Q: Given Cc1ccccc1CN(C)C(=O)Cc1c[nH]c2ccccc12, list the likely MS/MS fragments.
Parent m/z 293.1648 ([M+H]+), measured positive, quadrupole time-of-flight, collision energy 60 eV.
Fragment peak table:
105.0704 100 C8H9+
77.0394 44 C6H5+
103.0551 34 C8H7+
79.0550 31 C6H7+
130.0659 15 C9H8N+
218.0970 5
217.0890 2
CCS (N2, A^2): 170.6
